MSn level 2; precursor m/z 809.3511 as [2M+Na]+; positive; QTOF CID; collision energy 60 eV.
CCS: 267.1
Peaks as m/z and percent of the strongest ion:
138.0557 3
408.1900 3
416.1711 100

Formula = C21H23N5O3
Smiles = Cc1cc(C(=O)N2CC(C(=O)N(C)C)Oc3ccccc32)c2c(C)nn(C)c2n1
